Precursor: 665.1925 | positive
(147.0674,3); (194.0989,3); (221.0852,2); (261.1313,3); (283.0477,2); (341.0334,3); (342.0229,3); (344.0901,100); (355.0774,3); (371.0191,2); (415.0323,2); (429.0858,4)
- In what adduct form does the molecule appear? [2M+Na]+
- What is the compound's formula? C16H16FNO5
- What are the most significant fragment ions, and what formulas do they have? 344.0901 C16H16FNNaO5+
- Structure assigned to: 3-({5-[(4-fluorophenoxy)methyl]furan-2-yl}formamido)butanoic acid
- Translate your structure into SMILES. CC(CC(=O)O)NC(=O)c1ccc(COc2ccc(F)cc2)o1
- MS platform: Bruker timsTOF Pro 2
- Energy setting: 40 eV
- Collision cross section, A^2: 240.1
